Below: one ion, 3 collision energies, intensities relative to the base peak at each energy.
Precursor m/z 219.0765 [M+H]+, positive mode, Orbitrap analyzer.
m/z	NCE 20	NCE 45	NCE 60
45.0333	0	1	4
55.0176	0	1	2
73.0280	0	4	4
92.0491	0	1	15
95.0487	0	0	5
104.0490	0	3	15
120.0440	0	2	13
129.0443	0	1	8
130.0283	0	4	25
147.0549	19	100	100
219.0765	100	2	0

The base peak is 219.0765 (C11H11N2O3+) when the collision energy is low and 147.0549 (C8H7N2O+) when it is high.
- Annotated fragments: 147.0549 C8H7N2O+, 130.0283 C8H4NO+
- What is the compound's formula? C11H10N2O3
- Class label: Organoheterocyclic compounds / Diazanaphthalenes
- Structure, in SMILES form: O=C(O)CCn1cnc2ccccc2c1=O
